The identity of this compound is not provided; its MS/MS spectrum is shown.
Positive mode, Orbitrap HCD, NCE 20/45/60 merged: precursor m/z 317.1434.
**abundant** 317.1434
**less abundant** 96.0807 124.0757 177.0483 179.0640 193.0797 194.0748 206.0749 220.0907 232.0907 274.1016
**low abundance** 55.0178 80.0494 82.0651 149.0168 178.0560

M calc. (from [M+H]+): 317.1434 - 1.0073 = 316.1361 Da
Even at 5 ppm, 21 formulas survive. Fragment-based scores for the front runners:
C10H19F3N4O4 +0.9 ppm, 75%
C16H20N4OS +1.1 ppm, 100%
C13H21FN4O2S -2.5 ppm, 80%
C13H18F2N4O3 +4.5 ppm, 71%
Top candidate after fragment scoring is C16H20N4OS at +1.1 ppm with RDBE 9.
Can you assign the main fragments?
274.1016 C14H16N3OS+, loss of C2H5N
232.0907 C12H14N3S+, loss of C4H7NO
220.0907 C11H14N3S+, loss of C5H7NO
206.0749 C10H12N3S+, loss of C6H9NO
194.0748 C9H12N3S+, loss of C7H9NO
179.0640 C9H11N2S+, loss of C7H10N2O
177.0483 C9H9N2S+, loss of C7H12N2O
124.0757 C7H10NO+, loss of C9H11N3S
96.0807 C6H10N+, loss of C10H11N3OS
Suggested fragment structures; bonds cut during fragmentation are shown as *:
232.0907 *CCN(C*)c1nc(CC)nc2c(C)csc12
194.0748 *N(*)c1nc(CC)nc2c(C)csc12
179.0640 *c1nc(CC)nc2c(C)csc12
177.0483 *c1nc(CC)nc2c(C)csc12
Answer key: 2-{2-ethyl-7-methylthieno[3,2-d]pyrimidin-4-yl}-octahydropyrrolo[1,2-a]pyrazin-6-one (C16H20N4OS); SMILES CCc1nc(N2CCN3C(=O)CCC3C2)c2scc(C)c2n1
